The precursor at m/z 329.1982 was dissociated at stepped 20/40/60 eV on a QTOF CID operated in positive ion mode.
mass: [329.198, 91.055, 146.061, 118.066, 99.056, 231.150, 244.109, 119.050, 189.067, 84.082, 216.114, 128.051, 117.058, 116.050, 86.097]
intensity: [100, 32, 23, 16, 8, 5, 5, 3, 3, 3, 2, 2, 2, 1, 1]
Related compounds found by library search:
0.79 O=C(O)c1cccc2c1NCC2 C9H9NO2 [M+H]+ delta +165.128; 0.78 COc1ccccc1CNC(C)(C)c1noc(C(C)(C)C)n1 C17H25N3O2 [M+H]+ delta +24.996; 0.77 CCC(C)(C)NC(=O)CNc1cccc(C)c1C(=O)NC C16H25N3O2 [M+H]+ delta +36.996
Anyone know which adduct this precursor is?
[M+H]+
Write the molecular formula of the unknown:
C18H24N4O2
Which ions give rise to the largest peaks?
146.061 C9H8NO+; 118.066 C8H8N+; 91.055 C7H7+
List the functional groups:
amide; tertiary amine; benzene ring; piperidine
Give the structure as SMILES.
CCc1noc(C(=O)NCc2ccc(CN3CCCCC3)cc2)n1
Name:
3-ethyl-N-({4-[(piperidin-1-yl)methyl]phenyl}methyl)-1,2,4-oxadiazole-5-carboxamide
